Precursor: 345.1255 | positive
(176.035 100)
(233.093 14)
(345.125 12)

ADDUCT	[M+H]+
FORMULA	C18H17FN2O4
FRAGMENTS	176.035 C9H6NO3+
SMILES	CC(COc1cccc(F)c1)NC(=O)c1cccc2c1OCC(=O)N2
NAME	N-[1-(3-fluorophenoxy)propan-2-yl]-3-oxo-3,4-dihydro-2H-1,4-benzoxazine-8-carboxamide
INSTRUMENT	Bruker timsTOF Pro 2
COLLISION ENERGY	20 eV
CCS	182.4
